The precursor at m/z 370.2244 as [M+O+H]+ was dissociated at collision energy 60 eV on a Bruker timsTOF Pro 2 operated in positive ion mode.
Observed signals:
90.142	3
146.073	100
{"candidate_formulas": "C20H27N5O (+1.8 ppm), C16H32FNO6 (+2.4 ppm), C18H32N3O2P (-2.8 ppm), C20H35NS2 (+3.2 ppm), C18H37Cl2NO (-8.5 ppm); 23 CHNOPSFCl formulas within 10 ppm", "formula": "C20H27N5O", "fragments": "146.073 C8H8N3+", "smiles": "CC1(C)C2CCC1(C)C(NC(=O)NCc1nncn1-c1ccccc1)C2"}
